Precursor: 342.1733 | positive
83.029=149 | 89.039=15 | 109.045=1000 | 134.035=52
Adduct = [M+H]+
Candidate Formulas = C18H20FN5O (+2.4 ppm), C14H26ClF2N3O2 (-6.3 ppm), C14H29Cl2N3O2 (+6.9 ppm); 37 CHNOPSFCl formulas within 10 ppm
Formula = C18H20FN5O
Fragments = 134.035 C6H4N3O+, 109.045 C7H6F+
Smiles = Cn1ncc(C(=O)N2CCCN(Cc3ccc(F)cc3)CC2)c1C#N
Instrument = Bruker timsTOF Pro 2
Collision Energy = 60 eV
Ccs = 178.2
